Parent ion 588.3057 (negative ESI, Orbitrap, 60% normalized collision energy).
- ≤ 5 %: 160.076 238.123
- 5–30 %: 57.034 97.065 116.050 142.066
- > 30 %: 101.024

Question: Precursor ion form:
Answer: [M-H]-
Question: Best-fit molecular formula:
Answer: C34H43N3O6
Question: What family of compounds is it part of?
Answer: Indoles
Question: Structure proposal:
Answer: CC(=O)NC1CC(=O)C23C(=O)NC(Cc4c[nH]c5ccccc45)C2C(C)=C(C)C(O)C3C=CCC(C)C=C(C)C(O)C1O
